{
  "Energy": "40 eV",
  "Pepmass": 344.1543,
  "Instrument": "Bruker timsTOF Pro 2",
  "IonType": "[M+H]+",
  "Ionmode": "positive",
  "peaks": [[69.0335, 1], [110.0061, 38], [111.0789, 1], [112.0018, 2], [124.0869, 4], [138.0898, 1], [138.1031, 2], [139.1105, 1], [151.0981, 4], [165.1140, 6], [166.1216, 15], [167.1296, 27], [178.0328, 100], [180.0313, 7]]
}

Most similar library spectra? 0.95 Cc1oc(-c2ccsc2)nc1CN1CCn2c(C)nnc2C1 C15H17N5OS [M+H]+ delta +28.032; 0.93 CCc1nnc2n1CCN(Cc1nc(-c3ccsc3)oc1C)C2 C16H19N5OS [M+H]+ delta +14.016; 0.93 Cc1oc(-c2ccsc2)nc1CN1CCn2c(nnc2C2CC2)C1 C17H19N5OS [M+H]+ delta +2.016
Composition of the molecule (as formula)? C17H21N5OS
Identify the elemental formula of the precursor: C17H22N5OS+
Structure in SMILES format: Cc1oc(-c2ccsc2)nc1CN1CCn2c(nnc2C(C)C)C1
